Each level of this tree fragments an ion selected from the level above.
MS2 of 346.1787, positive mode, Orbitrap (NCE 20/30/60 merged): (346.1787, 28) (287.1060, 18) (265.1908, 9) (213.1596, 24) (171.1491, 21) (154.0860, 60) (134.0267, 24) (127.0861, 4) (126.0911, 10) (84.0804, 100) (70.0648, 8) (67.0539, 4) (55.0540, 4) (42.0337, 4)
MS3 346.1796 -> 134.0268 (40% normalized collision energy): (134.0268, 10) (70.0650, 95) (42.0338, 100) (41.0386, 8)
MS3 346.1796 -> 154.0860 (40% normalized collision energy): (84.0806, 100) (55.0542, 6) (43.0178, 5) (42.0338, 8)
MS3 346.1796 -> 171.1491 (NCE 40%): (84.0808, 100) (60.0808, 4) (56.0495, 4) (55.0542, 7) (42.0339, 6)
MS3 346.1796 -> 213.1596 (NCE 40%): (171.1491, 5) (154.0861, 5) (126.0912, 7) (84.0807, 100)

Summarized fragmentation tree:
C15H28N3O4S+ -(C11H20N2O2)-> C4H8NO2S+
C15H28N3O4S+ -(C7H16N2O2S)-> C8H12NO2+
C15H28N3O4S+ -(C6H9NO3S)-> C9H19N2O+
C15H28N3O4S+ -(C4H7NO2S)-> C11H21N2O2+
{"adduct": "[M+H]+", "formula": "C15H27N3O4S", "smiles": "C(=O)(CC1(C)CCS(=O)(=O)N1)N1CC(=O)N(C(C)C)C(C)(C)C1"}
